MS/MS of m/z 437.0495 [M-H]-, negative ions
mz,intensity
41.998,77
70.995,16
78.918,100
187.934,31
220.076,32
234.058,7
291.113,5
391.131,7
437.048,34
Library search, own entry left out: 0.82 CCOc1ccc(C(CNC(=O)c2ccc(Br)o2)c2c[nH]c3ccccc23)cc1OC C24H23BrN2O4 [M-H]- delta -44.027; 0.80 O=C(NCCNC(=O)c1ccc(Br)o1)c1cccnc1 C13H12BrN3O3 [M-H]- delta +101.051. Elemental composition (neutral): C22H19BrN2O3. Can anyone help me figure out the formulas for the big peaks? 291.113 C18H15N2O2-, 220.076 C15H10NO-, 187.934 C5H3BrNO2-, 78.918 Br-, 41.998 CNO-. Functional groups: amide; methoxy; benzene ring; indole; furan; aryl bromide. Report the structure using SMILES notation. c1cc(OC)ccc1C(CNC(=O)c1ccc(Br)o1)c1c[nH]c2ccccc12. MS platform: Orbitrap ID-X, MSn scans merged into one pseudo-MS2. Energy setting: merged NCE 20/30/40/60.
